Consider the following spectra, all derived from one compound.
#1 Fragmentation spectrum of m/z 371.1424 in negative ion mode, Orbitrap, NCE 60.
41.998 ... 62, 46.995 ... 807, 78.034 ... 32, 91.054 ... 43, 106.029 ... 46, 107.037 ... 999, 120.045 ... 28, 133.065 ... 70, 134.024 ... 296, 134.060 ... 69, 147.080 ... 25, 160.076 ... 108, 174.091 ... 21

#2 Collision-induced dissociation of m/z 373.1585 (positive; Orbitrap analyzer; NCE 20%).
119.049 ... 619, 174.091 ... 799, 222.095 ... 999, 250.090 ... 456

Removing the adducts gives 372.1497 from 371.1424 as [M-H]-; 372.1512 from 373.1585 as [M+H]+.
{"formula": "C20H24N2O3S", "fragments": "from the [M-H]- precursor, 160.076 C10H10NO-; 134.024 C7H4NO2-; 133.065 C9H9O-; 107.037 C6H5NO-; 46.995 CH3S-", "smiles": "COc1ccc(NC(=O)C(CCSC)NC(=O)c2ccc(C)cc2)cc1"}
